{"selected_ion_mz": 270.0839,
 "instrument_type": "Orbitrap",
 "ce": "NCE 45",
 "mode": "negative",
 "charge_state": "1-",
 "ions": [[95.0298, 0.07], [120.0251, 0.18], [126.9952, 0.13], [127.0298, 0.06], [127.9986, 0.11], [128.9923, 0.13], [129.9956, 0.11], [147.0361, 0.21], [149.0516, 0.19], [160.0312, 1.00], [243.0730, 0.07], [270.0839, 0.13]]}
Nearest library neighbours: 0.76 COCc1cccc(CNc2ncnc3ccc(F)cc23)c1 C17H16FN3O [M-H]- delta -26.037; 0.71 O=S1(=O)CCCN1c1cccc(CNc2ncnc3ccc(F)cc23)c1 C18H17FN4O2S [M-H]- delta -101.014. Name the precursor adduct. [M-H]-. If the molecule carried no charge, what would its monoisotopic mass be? 271.0921. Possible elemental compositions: C10H20ClFNO2P (+2.8 ppm), C8H19FN3O2PS (-2.9 ppm), C8H17NO9 (+3.1 ppm), C15H11F2N3 (-3.4 ppm); 12 CHNOPSFCl formulas within 5 ppm. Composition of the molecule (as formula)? C15H11F2N3. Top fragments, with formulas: 160.0312 C8H3FN3-, 149.0516 C8H6FN2-, 147.0361 C8H4FN2-, 127.0298 C8H3N2-, 95.0298 C6H4F-. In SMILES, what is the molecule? Fc1ccc(CNc2ncnc3ccc(F)cc23)cc1. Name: Spautin-1.
